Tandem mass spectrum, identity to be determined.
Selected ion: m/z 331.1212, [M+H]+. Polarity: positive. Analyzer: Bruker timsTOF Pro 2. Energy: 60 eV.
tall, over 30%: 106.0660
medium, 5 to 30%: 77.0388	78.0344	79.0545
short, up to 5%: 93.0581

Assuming [M+H]+, subtracting the adduct gives 331.1212 - 1.0073 = 330.1139 Da for the neutral.
Taking C18H19ClN2O2 from the 66 candidates at 10 ppm (+1.3 ppm error, RDBE 10).
Fragments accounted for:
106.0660 C7H8N+, loss of C11H12ClNO2
79.0545 C6H7+, loss of C12H13ClN2O2
78.0344 C5H4N+, loss of C13H16ClNO2
77.0388 C6H5+, loss of C12H15ClN2O2; phenyl
Give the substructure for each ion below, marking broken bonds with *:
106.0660 *CCc1ccncc1
79.0545 *c1ccc(*)cc1
78.0344 *c1ccncc1
77.0388 *c1ccc(*)cc1
Verdict: O=C(CCc1ccncc1)N1CCC(O)C1c1ccc(Cl)cc1 (formula C18H19ClN2O2).
